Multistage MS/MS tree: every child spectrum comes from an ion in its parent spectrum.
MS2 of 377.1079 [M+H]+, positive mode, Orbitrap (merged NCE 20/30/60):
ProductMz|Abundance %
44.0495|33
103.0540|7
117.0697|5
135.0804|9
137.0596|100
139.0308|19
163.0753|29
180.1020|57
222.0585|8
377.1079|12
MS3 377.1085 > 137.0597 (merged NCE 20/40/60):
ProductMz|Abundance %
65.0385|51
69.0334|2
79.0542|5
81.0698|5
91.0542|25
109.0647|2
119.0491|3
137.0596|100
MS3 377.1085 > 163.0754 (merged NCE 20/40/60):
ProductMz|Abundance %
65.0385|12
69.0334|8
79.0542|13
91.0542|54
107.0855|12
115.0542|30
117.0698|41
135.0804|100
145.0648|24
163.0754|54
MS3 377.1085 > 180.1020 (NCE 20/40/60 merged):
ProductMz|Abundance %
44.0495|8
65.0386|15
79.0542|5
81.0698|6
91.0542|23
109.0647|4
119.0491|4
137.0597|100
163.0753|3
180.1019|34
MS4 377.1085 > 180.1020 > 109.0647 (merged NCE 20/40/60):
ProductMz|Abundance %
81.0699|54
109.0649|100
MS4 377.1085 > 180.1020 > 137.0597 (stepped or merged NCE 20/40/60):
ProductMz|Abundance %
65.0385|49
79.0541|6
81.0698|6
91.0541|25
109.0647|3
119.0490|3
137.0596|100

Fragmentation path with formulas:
C19H22ClN2O2S+ -(C11H13ClN2S)-> C8H9O2+
C19H22ClN2O2S+ -(C9H11ClN2S)-> C10H11O2+
C19H22ClN2O2S+ -(C9H8ClNS)-> C10H14NO2+ -(C3H5NO)-> C7H9O+
C19H22ClN2O2S+ -(C9H8ClNS)-> C10H14NO2+ -(C2H5N)-> C8H9O2+
Formula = C19H21ClN2O2S
Class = Organoheterocyclic compounds > Benzazepines
Smiles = Oc1cc2c(cc1O)CN(C(=S)NCCc1ccc(Cl)cc1)CCC2
Name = TO0A0464
